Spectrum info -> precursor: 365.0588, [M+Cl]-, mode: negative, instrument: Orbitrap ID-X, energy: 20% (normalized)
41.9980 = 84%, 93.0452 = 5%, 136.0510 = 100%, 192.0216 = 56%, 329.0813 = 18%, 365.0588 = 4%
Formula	C16H15ClN4O2
Fragments	329.0813 C16H14ClN4O2-, 192.0216 C10H7ClNO-, 136.0510 C6H6N3O-, 93.0452 C5H5N2-, 41.9980 CNO-
Groups	lactam, urea, benzene ring, pyridine, aryl chloride
Smiles	O=C(Nc1cccnc1)NC1CC(=O)N(c2ccc(Cl)cc2)C1
